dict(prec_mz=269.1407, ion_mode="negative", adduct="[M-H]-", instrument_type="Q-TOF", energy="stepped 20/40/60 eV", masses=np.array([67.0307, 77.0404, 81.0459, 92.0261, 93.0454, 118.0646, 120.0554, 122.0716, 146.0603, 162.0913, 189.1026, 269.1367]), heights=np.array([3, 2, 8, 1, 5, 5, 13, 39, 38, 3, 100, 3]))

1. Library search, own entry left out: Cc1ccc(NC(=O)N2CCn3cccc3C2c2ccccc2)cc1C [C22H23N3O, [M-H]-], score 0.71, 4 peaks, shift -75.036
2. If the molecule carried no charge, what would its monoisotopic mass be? 270.1481
3. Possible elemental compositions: C15H18N4O (-0.3 ppm), C7H22N6O3S (+2.1 ppm), C14H22O5 (+4.6 ppm), C15H23FOS (+9.7 ppm); 16 CHNOPSFCl formulas within 10 ppm
4. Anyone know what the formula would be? C15H18N4O
5. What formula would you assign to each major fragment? 189.1026 C11H13N2O-; 146.0603 C9H8NO-; 122.0716 C6H8N3-
6. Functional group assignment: urea, benzene ring, imidazole
7. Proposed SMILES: C1c2cncn2CCN1C(=O)NC(C)c1ccccc1
